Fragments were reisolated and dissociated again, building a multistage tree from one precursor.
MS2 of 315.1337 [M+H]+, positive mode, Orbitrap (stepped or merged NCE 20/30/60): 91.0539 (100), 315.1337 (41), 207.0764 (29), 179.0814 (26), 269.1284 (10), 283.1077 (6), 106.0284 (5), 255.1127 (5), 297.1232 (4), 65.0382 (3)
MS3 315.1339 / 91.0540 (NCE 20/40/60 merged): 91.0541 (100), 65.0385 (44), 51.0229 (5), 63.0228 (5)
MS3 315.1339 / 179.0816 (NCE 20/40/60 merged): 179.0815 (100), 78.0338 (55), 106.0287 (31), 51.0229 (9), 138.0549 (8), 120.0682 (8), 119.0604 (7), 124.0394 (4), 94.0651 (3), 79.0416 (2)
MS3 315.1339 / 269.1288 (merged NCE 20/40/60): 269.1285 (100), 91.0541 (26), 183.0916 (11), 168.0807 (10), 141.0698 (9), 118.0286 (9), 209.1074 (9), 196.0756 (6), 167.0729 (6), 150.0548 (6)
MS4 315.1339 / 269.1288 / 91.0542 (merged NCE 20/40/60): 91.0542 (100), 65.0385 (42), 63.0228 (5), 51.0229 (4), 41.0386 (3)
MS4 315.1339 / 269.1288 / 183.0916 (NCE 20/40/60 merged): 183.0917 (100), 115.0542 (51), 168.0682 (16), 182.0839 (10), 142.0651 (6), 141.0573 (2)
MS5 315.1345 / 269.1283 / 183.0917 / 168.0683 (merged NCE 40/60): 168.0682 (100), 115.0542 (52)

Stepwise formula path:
C17H19N2O4+, minus C10H12N2O4 gives C7H7+
C17H19N2O4+, minus C8H8O2 gives C9H11N2O2+
C17H19N2O4+, minus CH2O2 gives C16H17N2O2+, minus C9H10N2O2 gives C7H7+
FORMULA	C17H18N2O4
SMILES	COC(=O)C(=Cc1cnc(C)n1Cc1ccccc1)CC(=O)O
